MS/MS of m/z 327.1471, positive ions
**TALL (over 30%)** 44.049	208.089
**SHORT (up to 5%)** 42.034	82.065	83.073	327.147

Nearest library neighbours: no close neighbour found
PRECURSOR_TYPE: [M+H]+
Possible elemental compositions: C16H23ClN2O3 (+0.3 ppm), C11H20F2N4O5 (-1.1 ppm), C14H22N4O3S (-4.4 ppm); 19 CHNOPSFCl formulas within 5 ppm
What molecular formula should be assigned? C16H23ClN2O3
Present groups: methoxy, secondary amine, carbamate, benzene ring, piperidine, aryl chloride
Predicted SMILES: COC(=O)NCCOC(c1cccc(Cl)c1)C1CCCNC1
Instrument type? Orbitrap ID-X
Energy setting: NCE 30
